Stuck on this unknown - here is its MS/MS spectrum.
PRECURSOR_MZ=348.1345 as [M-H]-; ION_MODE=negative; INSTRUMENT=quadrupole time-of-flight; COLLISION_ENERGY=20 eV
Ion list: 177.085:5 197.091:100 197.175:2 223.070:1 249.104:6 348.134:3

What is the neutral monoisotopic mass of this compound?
349.1413
Report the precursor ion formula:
C15H18F4N3O2-
Q: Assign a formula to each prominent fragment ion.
249.104 C13H14FN2O2-; 197.091 C7H12F3N2O-; 177.085 C7H11F2N2O-
Annotation, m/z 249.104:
C13H14FN2O2-
Neutral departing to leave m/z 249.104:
C2H4F3N
Write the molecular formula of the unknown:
C15H19F4N3O2
What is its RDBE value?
6
Detected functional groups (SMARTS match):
amide, urea, benzene ring, trifluoromethyl, aryl fluoride
Compound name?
2-({[(4-fluorophenyl)methyl]carbamoyl}amino)-N-(2,2,2-trifluoroethyl)pentanamide
Elucidated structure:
CCCC(NC(=O)NCc1ccc(F)cc1)C(=O)NCC(F)(F)F
